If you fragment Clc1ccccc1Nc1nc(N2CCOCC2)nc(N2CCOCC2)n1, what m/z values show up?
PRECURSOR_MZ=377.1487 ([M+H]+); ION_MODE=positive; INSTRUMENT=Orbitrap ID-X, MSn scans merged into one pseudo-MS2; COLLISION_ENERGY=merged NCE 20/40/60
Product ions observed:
peaks = {68.024: 5, 69.045: 9, 75.023: (7, "C6H3+"), 88.076: (5, "C4H10NO+"), 94.040: 7, 113.071: 20, 138.066: 19, 139.006: 5, 153.021: 8, 178.017: 19, 179.037: 7, 204.032: 14, 221.059: 18, 265.085: 6, 333.123: (12, "C15H18ClN6O+"), 377.149: (100, "C17H22ClN6O2+")}
